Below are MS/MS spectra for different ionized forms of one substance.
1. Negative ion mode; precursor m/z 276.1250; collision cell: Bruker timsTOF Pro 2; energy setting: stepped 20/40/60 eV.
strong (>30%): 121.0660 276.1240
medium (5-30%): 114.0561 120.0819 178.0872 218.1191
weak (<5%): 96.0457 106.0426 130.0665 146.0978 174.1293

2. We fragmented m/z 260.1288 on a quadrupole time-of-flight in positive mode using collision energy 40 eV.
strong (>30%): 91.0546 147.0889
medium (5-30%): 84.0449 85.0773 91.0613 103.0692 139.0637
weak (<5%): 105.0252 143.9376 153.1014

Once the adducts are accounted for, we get 277.1323 from 276.1250 as [M-H]-, 277.1321 from 260.1288 as [M+H-H2O]+.
FORMULA	C15H19NO4
FRAGMENTS	from the [M-H]- precursor, 218.1191 C13H16NO2-, 178.0872 C10H12NO2-, 121.0660 C8H9O-, 120.0819 C8H10N-, 114.0561 C5H8NO2-
SMILES	Cc1ccc(C)c(OCC(=O)NC2CC(C(=O)O)C2)c1
